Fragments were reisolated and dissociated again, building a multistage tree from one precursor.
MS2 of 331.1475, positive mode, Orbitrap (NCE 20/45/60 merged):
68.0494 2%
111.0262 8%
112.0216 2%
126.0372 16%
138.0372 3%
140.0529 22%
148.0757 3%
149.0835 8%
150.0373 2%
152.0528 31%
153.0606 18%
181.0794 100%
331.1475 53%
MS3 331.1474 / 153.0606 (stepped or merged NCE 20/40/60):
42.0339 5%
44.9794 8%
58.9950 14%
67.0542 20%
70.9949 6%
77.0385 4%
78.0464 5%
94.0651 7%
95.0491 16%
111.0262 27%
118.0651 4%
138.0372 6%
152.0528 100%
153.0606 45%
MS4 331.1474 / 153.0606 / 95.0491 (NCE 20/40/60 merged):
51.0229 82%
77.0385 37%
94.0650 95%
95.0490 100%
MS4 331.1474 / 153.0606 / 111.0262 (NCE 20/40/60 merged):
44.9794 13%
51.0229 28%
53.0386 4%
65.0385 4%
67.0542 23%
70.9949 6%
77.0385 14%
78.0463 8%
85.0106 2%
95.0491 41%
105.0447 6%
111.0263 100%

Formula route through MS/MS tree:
C18H23N2O2S+, minus C10H12NO2 gives C8H11NS+, minus C2H4N gives C6H7S+
Adduct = [M+H]+
Formula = C18H22N2O2S
Smiles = Cc1cccc(OCC(=O)N(C)C2CCCc3nc(C)sc32)c1
